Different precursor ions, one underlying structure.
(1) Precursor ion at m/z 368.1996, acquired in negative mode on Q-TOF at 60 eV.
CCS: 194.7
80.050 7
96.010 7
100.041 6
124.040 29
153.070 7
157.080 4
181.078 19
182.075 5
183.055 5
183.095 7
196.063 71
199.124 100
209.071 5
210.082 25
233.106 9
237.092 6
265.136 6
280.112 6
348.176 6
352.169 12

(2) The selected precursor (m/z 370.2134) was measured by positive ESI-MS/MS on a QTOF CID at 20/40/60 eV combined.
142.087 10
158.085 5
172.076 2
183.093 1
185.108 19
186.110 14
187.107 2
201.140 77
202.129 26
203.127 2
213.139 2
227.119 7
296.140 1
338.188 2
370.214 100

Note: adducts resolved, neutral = 369.2069 from 368.1996 as [M-H]-; 369.2061 from 370.2134 as [M+H]+.
1. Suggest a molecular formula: C21H27N3O3
2. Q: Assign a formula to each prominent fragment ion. from the [M+H]+ precursor, 227.119 C14H15N2O+, 201.140 C13H17N2+, 185.108 C12H13N2+, 158.085 C10H10N2+, 142.087 C7H12NO2+
3. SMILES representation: COC(=O)N1CCCC(C(=O)Nc2c(C(C)C)c(C)nc3ccccc23)C1
